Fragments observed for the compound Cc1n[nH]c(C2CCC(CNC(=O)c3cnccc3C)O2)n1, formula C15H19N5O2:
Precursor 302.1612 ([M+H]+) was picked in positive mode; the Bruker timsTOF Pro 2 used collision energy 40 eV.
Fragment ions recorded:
92.0498|0.57 C6H6N+
112.0513|0.05 C4H6N3O+
120.0449|1.00 C7H6NO+
122.0720|0.06 C6H8N3+
124.0878|0.03 C6H10N3+
136.0879|0.04 C7H10N3+
148.0880|0.29 C8H10N3+
166.0986|0.11 C8H12N3O+
Ion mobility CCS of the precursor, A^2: 172.5
